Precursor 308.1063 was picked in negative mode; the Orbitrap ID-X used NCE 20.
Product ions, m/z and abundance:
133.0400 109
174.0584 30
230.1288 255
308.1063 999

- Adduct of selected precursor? [M-H]-
- Identify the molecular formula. C14H19N3O3S
- Fragmentation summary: 230.1288 C13H16N3O-; 174.0584 C7H12NO2S-; 133.0400 C7H5N2O-
- Structural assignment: c1cccc2oc(NCC3CCN(S(C)(=O)=O)CC3)nc12
